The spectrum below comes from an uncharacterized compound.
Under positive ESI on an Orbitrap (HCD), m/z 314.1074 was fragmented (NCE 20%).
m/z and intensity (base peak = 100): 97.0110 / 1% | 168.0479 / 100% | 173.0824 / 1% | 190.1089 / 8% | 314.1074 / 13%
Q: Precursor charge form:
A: [M+H]+
Q: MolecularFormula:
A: C15H15N5OS
Q: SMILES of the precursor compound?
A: O=C(Cc1ccsc1)NCCn1ccc(-c2cnccn2)n1
